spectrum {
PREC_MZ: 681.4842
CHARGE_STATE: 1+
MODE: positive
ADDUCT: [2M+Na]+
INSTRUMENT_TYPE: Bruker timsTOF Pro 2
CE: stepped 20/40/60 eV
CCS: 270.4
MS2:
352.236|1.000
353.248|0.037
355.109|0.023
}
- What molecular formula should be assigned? C20H31N3O
